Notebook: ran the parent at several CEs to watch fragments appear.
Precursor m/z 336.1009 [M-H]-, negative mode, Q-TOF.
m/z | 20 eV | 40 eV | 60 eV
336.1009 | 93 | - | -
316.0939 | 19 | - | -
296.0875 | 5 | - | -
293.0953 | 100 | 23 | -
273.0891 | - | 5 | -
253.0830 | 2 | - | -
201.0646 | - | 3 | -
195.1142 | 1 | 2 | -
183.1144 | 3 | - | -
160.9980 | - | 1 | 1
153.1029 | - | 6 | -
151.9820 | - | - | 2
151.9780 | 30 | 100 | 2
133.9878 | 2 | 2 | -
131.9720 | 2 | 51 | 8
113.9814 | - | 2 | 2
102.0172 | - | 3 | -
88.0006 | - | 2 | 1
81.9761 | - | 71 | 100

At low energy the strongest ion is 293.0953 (C12H16F3N2OS-), but at high energy 81.9761 (C3NS-) outgrows it.
Q: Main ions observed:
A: 316.0939 C13H16F2N3O2S-, 293.0953 C12H16F3N2OS-, 151.9780 C4HF3NS-, 131.9720 C4F2NS-, 81.9761 C3NS-
Q: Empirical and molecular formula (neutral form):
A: C13H18F3N3O2S
Q: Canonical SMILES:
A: CC1(C)CC(NC(=O)NCc2nc(C(F)(F)F)cs2)CCO1
